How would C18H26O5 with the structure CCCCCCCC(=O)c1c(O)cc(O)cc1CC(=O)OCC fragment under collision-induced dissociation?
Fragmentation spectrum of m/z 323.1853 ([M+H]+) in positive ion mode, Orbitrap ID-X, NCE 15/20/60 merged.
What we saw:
strong (>30%): 57.070 127.111 151.039 277.144
medium (5-30%): 41.038 67.054 109.101 123.044 165.055 197.081 249.149
weak (<5%): 55.054
